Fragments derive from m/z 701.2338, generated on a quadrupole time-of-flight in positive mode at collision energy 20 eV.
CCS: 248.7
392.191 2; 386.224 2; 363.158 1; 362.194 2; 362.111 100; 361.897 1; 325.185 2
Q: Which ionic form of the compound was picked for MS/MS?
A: [2M+Na]+
Q: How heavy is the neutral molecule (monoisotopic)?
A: 339.1219
Q: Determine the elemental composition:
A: C18H17N3O4
